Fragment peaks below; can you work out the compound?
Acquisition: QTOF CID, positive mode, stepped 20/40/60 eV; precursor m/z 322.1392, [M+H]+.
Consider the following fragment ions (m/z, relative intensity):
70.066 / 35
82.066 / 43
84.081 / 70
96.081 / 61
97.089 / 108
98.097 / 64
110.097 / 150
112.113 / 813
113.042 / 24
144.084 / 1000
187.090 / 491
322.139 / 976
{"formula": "C16H20FN3OS", "groups": "tertiary amine; thioether; benzene ring; piperidine; aryl fluoride", "smiles": "CN1CCCC(CSc2nnc(Cc3ccccc3F)o2)C1"}
